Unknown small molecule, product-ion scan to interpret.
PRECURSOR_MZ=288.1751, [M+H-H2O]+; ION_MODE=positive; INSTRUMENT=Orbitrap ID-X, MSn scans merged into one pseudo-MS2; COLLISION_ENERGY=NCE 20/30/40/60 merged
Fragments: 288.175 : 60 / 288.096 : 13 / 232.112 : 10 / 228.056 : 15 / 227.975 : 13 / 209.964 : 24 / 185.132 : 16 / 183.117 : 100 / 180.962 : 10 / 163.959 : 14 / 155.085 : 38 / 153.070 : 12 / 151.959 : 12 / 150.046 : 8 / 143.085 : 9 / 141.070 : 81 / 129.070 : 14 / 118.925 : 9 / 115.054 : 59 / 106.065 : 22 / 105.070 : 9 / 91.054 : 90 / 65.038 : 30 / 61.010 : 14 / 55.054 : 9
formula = C21H23NO
smiles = CC12CCCC(=O)C1C(c1ccccc1)NC2c1ccccc1
